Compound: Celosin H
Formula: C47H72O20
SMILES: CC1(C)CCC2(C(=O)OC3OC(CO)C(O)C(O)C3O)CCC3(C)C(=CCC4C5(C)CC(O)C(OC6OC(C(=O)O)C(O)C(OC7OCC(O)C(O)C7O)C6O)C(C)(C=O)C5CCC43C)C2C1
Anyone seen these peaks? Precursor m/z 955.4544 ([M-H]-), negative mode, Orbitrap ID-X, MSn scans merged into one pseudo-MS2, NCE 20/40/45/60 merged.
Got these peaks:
41.003(16)
55.019(28)
57.034(21)
59.013(53)
67.019(21)
71.013(69)
75.008(27)
83.014(29)
85.029(72)
89.024(62)
95.013(32)
99.008(41)
101.024(13)
111.009(74)
113.024(100)
139.003(52)
157.013(18)
467.316(21)
485.327(37)
581.349(19)
